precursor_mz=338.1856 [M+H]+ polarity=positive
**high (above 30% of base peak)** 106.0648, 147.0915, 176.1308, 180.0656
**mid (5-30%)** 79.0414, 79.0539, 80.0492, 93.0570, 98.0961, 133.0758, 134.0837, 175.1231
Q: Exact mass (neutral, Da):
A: 337.1790
Q: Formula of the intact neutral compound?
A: C20H23N3O2
Q: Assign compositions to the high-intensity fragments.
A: 176.1308 C11H16N2+, 147.0915 C9H11N2+, 134.0837 C8H10N2+, 133.0758 C8H9N2+, 106.0648 C7H8N+
Q: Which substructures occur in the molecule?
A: amide; pyridine
Q: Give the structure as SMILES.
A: O=C(c1ccc(C2CC2)[nH]c1=O)N1CCCCCC1c1ccncc1
Q: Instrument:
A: Orbitrap ID-X
Q: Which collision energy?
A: NCE 60
